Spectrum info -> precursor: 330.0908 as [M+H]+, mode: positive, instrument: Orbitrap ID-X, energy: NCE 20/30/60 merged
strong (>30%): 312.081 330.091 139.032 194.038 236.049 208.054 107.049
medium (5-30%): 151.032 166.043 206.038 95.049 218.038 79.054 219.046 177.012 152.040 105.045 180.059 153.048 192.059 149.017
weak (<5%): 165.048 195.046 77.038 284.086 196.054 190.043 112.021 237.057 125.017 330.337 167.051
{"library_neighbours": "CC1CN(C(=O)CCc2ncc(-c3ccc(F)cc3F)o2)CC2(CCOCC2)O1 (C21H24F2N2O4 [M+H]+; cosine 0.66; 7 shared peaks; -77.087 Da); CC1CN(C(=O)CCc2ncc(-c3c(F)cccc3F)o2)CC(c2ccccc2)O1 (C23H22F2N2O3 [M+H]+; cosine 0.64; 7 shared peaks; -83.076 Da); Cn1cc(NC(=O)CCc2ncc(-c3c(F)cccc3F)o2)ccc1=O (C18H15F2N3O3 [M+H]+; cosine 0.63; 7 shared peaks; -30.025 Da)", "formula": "C16H15N3O3S", "rdbe": "11", "groups": "amide, benzene ring, thiazole, pyrimidine", "smiles": "Cc1nc2scc(C)n2c(=O)c1NC(=O)COc1ccccc1"}
